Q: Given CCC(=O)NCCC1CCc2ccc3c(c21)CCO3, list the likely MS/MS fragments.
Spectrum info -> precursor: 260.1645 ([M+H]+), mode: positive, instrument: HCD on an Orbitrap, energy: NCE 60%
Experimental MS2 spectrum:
57.034; I=0.10 [C3H5O+] | 131.049; I=0.05 [C9H7O+] | 131.086; I=0.11 [C10H11+] | 133.065; I=0.24 [C9H9O+] | 141.070; I=0.05 [C11H9+] | 144.057; I=0.08 [C10H8O+] | 145.065; I=0.06 [C10H9O+] | 158.073; I=0.15 [C11H10O+] | 159.080; I=1.00 [C11H11O+] | 172.088; I=0.16 [C12H12O+] | 187.112; I=0.33 [C13H15O+]
